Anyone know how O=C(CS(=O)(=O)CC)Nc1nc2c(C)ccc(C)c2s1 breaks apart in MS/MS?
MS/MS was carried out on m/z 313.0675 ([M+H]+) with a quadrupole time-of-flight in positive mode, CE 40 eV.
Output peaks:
- LARGE: 178.057 179.064
- MEDIUM: 163.033 164.040 177.054 180.062 181.061 205.044
